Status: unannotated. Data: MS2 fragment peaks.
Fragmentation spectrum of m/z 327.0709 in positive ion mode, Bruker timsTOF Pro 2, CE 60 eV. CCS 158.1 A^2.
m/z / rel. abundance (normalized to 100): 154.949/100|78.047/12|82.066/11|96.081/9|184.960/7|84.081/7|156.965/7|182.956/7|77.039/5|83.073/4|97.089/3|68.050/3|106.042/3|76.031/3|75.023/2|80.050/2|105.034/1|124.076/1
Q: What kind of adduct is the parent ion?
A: [M+H]+
Q: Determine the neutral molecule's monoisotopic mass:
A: 326.0630
Q: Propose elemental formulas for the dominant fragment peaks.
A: 184.960 C7H6BrO+; 156.965 C6H6Br+; 154.949 C6H4Br+; 96.081 C6H10N+; 84.081 C5H10N+; 82.066 C5H8N+; 78.047 C6H6+; 77.039 C6H5+
Q: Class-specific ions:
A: 84.081 = tetrahydropyridinium (piperidine type), 77.039 = phenyl
Q: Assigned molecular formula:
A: C14H19BrN2O2
Q: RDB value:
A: 6
Q: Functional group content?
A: amide; secondary amine; benzene ring; piperidine; aryl bromide
Q: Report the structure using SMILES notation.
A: CNC1CCCN(C(=O)COc2cccc(Br)c2)C1
Q: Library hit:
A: 2-(3-bromophenoxy)-1-[3-(methylamino)piperidin-1-yl]ethan-1-one
